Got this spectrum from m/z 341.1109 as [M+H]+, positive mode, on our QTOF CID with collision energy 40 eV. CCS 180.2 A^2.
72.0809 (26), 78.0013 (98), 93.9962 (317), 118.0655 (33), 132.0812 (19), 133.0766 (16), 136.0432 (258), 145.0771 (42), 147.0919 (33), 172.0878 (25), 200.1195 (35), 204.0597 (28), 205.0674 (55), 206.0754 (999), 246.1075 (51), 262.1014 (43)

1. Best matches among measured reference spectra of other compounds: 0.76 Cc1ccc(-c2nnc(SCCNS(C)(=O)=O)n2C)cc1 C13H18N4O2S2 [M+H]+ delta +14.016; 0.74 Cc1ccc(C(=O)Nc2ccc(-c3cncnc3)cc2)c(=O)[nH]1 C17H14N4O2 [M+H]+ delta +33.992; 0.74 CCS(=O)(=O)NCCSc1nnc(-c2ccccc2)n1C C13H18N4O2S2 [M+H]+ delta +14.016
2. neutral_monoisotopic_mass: 340.1028
3. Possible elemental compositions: C14H17F5N2S (+1.1 ppm), C13H19ClF6O (+2.2 ppm), C14H20N4O2S2 (+2.5 ppm), C9H12F4N8O2 (+5.0 ppm); 88 CHNOPSFCl formulas within 10 ppm
4. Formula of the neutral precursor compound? C14H20N4O2S2
5. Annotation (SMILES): CNS(=O)(=O)CCCSc1nnc(-c2ccc(C)cc2)n1C
